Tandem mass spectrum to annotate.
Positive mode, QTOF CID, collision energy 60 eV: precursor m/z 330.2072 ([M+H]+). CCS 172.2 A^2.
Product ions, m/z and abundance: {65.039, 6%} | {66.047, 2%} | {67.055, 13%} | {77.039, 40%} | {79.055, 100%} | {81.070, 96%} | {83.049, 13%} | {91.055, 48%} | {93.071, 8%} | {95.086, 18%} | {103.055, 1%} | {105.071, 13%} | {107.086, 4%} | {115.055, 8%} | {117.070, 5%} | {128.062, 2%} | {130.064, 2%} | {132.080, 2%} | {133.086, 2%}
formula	C20H27NO3
smiles	C=CCC1(C(=O)N2CCOC(C)(c3ccccc3)C2)CCOCC1
